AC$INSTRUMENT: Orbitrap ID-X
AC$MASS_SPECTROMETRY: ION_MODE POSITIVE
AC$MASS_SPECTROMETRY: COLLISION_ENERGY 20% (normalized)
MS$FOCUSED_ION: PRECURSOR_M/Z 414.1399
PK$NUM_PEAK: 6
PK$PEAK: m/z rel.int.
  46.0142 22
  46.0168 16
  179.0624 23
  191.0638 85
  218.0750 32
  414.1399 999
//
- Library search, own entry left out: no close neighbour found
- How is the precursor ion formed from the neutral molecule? [M+H]+
- Monoisotopic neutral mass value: 413.1329
- Possible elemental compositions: C10H25ClFN5O9 (+0.3 ppm), C22H24ClN3OS (-0.6 ppm), C11H27Cl2F2N7OS (-4.0 ppm), C13H25Cl2N7O4 (-4.6 ppm), C14H28ClF3NO5P (-4.7 ppm); 85 CHNOPSFCl formulas within 5 ppm
- Chemical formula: C22H24ClN3OS
- Structure, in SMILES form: Cn1cc(-c2cccs2)nc1CCNC(=O)C1(c2ccc(Cl)cc2)CCCC1
